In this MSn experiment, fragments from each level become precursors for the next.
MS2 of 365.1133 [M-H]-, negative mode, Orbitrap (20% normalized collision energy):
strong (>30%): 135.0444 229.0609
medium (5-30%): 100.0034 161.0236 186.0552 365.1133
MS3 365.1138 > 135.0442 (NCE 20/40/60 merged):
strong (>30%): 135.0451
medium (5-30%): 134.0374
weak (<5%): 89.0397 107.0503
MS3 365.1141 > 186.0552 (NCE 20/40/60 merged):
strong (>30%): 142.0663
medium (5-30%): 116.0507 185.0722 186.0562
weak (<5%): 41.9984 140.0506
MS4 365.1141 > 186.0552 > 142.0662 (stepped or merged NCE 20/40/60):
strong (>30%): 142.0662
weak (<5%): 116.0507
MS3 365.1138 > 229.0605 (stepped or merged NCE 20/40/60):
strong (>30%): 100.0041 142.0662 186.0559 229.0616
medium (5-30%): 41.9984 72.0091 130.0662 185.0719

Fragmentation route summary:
C20H17N2O5- -(C12H10N2O3)-> C8H7O2-
C20H17N2O5- -(C9H9NO3)-> C11H8NO2- -(CO2)-> C10H8N-
C20H17N2O5- -(C8H8O2)-> C12H9N2O3-
1. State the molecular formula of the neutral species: C20H18N2O5
2. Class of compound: Organic acids and derivatives / Carboxylic acids and derivatives
3. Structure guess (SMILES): O=C(C=Cc1ccc(O)c(O)c1)NC(Cc1c[nH]c2ccccc12)C(=O)O
4. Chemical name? N-Caffeoyltryptophan
5. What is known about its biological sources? Coffea canephora
